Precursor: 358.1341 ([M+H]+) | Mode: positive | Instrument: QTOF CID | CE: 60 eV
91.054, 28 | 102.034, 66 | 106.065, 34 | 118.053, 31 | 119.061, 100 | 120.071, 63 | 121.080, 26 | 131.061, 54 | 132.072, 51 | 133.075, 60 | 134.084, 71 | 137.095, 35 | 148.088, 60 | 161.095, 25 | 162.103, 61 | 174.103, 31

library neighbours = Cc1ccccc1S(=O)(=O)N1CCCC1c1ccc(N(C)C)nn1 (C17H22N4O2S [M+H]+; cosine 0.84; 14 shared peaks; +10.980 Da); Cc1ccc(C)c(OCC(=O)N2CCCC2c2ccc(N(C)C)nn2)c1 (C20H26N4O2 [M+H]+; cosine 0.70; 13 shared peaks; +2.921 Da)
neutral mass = 357.1259
formula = C17H19N5O2S
rdbe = 11
smiles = CN(C)c1ccc(C2CCCN2S(=O)(=O)c2ccccc2C#N)nn1
